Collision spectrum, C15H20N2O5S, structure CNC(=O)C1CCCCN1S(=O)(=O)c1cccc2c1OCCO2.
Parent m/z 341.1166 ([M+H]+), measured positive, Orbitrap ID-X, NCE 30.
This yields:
Peak m/z	rel. int. [%]
84.0807	51
107.0491	5
163.0503	4
199.0060	18
217.0167	14
282.0796	100
